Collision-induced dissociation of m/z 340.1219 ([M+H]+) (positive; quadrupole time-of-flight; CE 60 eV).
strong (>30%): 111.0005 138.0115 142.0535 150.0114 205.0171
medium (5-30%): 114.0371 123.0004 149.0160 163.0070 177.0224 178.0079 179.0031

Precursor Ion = C19H19ClN3O+
Fragments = 205.0171 C10H6ClN2O+, 177.0224 C9H6ClN2+, 111.0005 C6H4Cl+
Formula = C19H18ClN3O
Smiles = CCc1cccc(C)c1NC(=O)c1cnn(-c2ccc(Cl)cc2)c1
